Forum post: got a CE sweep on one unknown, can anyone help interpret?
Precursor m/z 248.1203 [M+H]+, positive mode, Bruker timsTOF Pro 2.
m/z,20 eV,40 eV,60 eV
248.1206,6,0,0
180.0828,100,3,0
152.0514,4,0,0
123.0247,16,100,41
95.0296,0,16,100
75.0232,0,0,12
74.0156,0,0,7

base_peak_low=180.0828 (C10H11FNO+); base_peak_high=95.0296 (C6H4F+)
Peak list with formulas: 180.0828 C10H11FNO+, 123.0247 C7H4FO+, 95.0296 C6H4F+, 75.0232 C6H3+. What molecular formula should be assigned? C13H14FN3O. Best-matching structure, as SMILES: O=C(NCCCn1ccnc1)c1cccc(F)c1.
